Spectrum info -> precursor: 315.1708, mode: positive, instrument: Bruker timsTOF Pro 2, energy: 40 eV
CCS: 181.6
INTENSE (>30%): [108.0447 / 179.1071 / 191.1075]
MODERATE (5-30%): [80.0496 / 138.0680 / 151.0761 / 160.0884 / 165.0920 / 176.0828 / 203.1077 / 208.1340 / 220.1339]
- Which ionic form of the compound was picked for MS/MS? [M+H]+
- Which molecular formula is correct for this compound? C18H22N2O3
- Precursor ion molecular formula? C18H23N2O3+
- Candidate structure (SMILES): COc1cc(OC)cc(C2CCN(Cc3ncccc3O)C2)c1
